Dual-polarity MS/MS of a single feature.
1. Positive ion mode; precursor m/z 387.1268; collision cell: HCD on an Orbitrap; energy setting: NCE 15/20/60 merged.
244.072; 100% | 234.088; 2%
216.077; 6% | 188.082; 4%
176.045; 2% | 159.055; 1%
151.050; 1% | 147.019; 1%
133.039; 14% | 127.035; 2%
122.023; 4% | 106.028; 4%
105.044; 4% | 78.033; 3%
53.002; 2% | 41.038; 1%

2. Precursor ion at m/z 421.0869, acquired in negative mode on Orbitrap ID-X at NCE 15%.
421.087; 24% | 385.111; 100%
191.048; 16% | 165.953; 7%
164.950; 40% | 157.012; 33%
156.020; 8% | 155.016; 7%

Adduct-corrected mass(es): 386.1195 from 387.1268 as [M+H]+, 386.1175 from 421.0869 as [M+Cl]-.
1. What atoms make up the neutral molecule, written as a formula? C19H16F2N4O3
2. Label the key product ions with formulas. from the [M+Cl]- precursor, 385.111 C19H15F2N4O3-; 156.020 C8H2N3O-
3. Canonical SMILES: O=C(Cn1cc(-c2nc(C3CC3)no2)ccc1=O)NCc1ccc(F)cc1F
